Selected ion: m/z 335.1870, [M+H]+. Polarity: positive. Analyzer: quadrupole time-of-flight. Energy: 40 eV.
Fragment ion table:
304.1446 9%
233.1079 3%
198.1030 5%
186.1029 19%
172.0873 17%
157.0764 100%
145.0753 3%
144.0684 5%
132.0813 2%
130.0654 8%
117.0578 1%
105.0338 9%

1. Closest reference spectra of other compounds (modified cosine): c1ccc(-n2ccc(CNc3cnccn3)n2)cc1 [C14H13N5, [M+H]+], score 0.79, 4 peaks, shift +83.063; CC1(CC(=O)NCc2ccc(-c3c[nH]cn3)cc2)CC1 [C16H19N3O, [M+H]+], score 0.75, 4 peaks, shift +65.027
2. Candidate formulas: C14H27ClF4N2 (-0.5 ppm), C20H22N4O (+1.1 ppm), C8H25F2N8O2P (-2.7 ppm), C13H19FN10 (+5.7 ppm), C20H27FOS (+9.2 ppm); 34 CHNOPSFCl formulas within 10 ppm
3. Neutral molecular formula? C20H22N4O
4. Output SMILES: CNC(=O)c1ccc(CN(C)Cc2ccc(-n3ccnc3)cc2)cc1
5. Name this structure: 4-[({[4-(1H-imidazol-1-yl)phenyl]methyl}(methyl)amino)methyl]-N-methylbenzamide
